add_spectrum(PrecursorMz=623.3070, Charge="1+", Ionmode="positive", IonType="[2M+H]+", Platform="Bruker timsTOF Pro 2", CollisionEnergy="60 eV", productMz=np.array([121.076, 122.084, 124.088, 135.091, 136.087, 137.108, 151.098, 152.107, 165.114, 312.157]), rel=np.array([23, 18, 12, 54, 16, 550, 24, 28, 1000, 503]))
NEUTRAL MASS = 311.1495
FORMULA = C15H17N7O
FRAGMENTS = 312.157 C15H18N7O+, 165.114 C8H13N4+
SMILES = n1nc(CC)n2c1CN(Cc1nc(-c3cccnc3)no1)CC2
NAME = 3-[5-({3-ethyl-5H,6H,7H,8H-[1,2,4]triazolo[4,3-a]pyrazin-7-yl}methyl)-1,2,4-oxadiazol-3-yl]pyridine
